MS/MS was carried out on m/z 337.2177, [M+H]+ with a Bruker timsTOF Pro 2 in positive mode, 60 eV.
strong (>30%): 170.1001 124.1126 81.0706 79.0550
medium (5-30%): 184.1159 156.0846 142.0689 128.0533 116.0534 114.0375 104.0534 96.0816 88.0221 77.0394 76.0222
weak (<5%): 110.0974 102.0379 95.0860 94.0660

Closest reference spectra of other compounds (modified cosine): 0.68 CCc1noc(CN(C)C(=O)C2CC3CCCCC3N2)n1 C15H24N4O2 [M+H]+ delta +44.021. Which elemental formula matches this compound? C16H28N6S. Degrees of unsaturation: 6. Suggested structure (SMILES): CC(NCC1(N2CCSCC2)CCCC1)c1nnnn1C1CC1.
